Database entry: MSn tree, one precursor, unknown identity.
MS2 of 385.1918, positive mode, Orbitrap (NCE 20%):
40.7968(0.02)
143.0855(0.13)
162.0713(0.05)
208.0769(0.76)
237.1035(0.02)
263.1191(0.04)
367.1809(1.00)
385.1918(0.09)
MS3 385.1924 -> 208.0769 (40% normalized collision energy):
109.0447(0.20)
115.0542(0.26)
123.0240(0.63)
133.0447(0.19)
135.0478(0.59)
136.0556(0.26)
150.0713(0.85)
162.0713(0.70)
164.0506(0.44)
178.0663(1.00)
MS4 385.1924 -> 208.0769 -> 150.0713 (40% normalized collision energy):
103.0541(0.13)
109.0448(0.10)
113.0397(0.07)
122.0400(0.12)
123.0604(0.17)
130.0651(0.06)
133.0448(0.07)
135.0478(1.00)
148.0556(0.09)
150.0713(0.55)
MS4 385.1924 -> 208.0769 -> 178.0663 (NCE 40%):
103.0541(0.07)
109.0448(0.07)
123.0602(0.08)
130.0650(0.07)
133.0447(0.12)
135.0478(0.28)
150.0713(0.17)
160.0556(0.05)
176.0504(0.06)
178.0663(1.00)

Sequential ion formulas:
C22H26FN2O3+ -(C11H15NO)-> C11H11FNO2+ -(C2H2O2)-> C9H9FN+
C22H26FN2O3+ -(C11H15NO)-> C11H11FNO2+ -(CH2O)-> C10H9FNO+
Ionized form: [M+H]+
Based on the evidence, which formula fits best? C22H25FN2O3
2D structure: C1COCCN1c1ccc(F)cc1C(=O)NCC1(C(O)c2ccccc2)CC1
